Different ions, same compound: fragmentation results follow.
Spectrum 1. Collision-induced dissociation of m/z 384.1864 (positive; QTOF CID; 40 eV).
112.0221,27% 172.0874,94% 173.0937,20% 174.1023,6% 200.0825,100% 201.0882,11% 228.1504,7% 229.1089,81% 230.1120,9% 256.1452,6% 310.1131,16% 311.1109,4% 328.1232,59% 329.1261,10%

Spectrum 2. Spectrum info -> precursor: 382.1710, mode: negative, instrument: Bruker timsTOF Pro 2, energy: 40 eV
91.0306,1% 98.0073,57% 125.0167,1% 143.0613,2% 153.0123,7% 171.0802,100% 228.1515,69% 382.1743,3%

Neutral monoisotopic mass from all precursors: 383.1791 from 384.1864 as [M+H]+; 383.1783 from 382.1710 as [M-H]-.
1. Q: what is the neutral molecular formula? C20H25N5OS
2. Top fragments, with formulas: from the [M-H]- precursor, 228.1515 C14H18N3-, 153.0123 C6H5N2OS-, 98.0073 C4H4NS-
3. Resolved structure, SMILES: Cc1csc(CNC(=O)c2cc(C3CC3)nc3c2c(C)nn3C(C)(C)C)n1
